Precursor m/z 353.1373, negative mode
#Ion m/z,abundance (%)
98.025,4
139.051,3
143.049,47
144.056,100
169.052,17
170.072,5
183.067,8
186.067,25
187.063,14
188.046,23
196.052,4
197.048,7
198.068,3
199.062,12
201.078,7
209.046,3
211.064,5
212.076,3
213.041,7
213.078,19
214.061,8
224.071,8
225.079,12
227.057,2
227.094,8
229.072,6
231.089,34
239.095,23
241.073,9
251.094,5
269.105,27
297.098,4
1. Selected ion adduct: [M-H]-
2. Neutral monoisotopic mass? 354.1440
3. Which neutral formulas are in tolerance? C17H18N6O3 (+1.5 ppm), C13H24ClFN4O4 (-6.9 ppm), C14H22N6O3S (-8.0 ppm); 73 CHNOPSFCl formulas within 10 ppm
4. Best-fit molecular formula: C17H18N6O3
5. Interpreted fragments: 269.105 C14H13N4O2-; 231.089 C11H11N4O2-; 144.056 C8H6N3-
6. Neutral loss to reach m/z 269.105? C3H4N2O
7. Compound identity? (2R,3S)-2-methyl-3-(3-methyl-1,2,4-oxadiazol-5-yl)-4-[3-(1H-1,2,4-triazol-5-yl)benzoyl]morpholine
8. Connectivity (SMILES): Cc1noc(C2C(C)OCCN2C(=O)c2cccc(-c3ncn[nH]3)c2)n1
9. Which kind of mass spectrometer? Bruker timsTOF Pro 2
10. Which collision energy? 40 eV
11. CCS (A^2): 188.1
